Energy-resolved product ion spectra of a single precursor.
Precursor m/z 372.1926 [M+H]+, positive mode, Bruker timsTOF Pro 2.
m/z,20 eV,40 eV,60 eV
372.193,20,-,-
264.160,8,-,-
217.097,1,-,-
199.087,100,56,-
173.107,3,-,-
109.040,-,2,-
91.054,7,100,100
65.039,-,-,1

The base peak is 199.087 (C12H11N2O+) when the collision energy is low and 91.054 (C7H7+) when it is high.
- Which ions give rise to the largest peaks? 199.087 C12H11N2O+, 91.054 C7H7+
- Molecular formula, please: C20H25N3O4
- Report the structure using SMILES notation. c1cccc(Cn2ncc(C(=O)N(CCC(=O)O)C3CCOCC3)c2C)c1
